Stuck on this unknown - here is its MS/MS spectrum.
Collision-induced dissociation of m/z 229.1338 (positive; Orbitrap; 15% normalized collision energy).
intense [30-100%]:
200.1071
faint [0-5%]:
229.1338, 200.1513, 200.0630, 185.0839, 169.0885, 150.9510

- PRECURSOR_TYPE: [M+H]+
- State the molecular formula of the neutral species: C14H16N2O
- Compound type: Indoles
- SMILES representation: COc1ccc2[nH]cc(C3=CCNCC3)c2c1
